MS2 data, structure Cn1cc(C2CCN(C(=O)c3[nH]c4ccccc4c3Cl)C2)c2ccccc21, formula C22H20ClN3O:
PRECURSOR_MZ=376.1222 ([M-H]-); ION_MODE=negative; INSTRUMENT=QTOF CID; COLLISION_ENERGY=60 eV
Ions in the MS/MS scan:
STRONG:
149.003 [C8H4ClN-], 150.012 [C8H5ClN-]
MEDIUM:
141.045 [C9H5N2-], 142.066 [C10H8N-], 175.007 [C9H4ClN2-], 181.077 [C12H9N2-], 183.093 [C12H11N2-]
WEAK:
156.082 [C11H10N-]
CCS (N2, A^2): 192.9
